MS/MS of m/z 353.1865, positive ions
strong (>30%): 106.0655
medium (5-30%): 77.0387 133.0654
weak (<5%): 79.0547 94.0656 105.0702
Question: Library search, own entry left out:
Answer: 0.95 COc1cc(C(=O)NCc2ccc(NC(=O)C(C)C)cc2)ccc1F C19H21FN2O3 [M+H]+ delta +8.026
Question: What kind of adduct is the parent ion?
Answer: [M+H]+
Question: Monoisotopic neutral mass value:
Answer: 352.1787
Question: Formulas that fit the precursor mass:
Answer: C15H30Cl2N4O (-1.3 ppm), C21H24N2O3 (+1.5 ppm), C9H24F4N8S (+3.3 ppm), C13H28N4O5S (+3.4 ppm), C16H33ClN2S2 (+5.3 ppm); 49 CHNOPSFCl formulas within 10 ppm
Question: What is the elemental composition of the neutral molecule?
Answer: C21H24N2O3
Question: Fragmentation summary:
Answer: 133.0654 C9H9O+; 106.0655 C7H8N+; 79.0547 C6H7+; 77.0387 C6H5+
Question: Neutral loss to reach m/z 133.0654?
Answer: C12H16N2O2
Question: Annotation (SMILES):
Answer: CC(C)C(=O)Nc1ccc(CNC(=O)C2OCCc3ccccc32)cc1
Question: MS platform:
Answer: Bruker timsTOF Pro 2
Question: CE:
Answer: 60 eV
Question: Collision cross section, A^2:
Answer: 192.1
